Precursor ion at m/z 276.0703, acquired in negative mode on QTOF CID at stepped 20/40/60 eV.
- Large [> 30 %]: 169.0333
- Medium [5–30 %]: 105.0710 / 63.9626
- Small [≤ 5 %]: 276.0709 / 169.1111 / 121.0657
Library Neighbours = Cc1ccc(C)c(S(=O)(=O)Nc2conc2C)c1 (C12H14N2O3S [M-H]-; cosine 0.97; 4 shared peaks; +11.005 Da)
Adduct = [M-H]-
Neutral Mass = 277.0773
Formula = C14H15NO3S
Fragments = 169.0333 C8H9O2S-, 105.0710 C8H9-, 63.9626 O2S-
Groups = phenol; aniline nitrogen; sulfonamide; benzene ring
Smiles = Cc1ccc(S(=O)(=O)Nc2ccccc2O)c(C)c1
